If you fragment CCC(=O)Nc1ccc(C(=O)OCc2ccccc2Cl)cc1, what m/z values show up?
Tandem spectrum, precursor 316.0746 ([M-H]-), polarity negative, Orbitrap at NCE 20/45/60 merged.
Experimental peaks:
91.0420 / 5
92.0498 / 32
94.0292 / 3
118.0291 / 10
122.0240 / 21
123.0318 / 4
147.0681 / 79
150.0187 / 3
150.0552 / 5
162.0188 / 18
191.0582 / 7
316.0746 / 100
